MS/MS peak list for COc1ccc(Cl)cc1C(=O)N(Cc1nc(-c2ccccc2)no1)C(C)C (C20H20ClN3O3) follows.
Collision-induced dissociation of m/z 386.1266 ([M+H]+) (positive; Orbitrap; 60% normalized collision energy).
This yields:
95.0489 4
113.0151 5 C6H6Cl+
125.9865 8 C6H3ClO+
129.0100 5 C6H6ClO+
139.0056 10
169.0051 100 C8H6ClO2+
171.9922 4
